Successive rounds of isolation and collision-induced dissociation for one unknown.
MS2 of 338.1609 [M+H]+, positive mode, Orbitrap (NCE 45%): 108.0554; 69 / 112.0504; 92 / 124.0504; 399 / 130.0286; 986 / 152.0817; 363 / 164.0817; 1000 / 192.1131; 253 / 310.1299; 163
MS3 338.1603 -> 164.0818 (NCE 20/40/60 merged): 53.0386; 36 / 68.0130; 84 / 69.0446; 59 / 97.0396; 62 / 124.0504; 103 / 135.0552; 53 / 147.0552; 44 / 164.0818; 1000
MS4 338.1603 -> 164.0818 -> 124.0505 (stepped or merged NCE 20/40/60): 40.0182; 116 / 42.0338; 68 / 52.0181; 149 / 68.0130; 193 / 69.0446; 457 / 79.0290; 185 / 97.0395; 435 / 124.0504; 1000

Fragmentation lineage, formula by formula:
C18H20N5O2+ -(C10H10N2O)-> C8H10N3O+ -(C3H4)-> C5H6N3O+
Elemental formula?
C18H19N5O2
Candidate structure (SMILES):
CCOc1nccnc1N1CCC(NC(=O)c2ccc(C#N)cc2)C1
Q: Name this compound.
4-CYANO-N-[1-(3-ETHOXYPYRAZIN-2-YL)PYRROLIDIN-3-YL]BENZAMIDE
